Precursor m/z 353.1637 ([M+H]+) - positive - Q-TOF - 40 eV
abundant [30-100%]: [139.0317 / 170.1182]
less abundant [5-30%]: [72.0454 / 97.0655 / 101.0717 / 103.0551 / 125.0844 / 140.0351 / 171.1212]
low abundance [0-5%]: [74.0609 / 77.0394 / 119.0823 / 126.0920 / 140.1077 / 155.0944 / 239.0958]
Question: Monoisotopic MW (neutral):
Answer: 352.1554
Question: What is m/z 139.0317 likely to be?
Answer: C8H8Cl+
Question: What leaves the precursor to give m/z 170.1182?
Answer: C9H10ClNO
Question: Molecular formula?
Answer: C18H25ClN2O3
Question: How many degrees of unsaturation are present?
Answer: 7
Question: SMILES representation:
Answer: O1CCC2(CC1)CN(CC(=O)NC(C)c1ccccc1Cl)CCO2
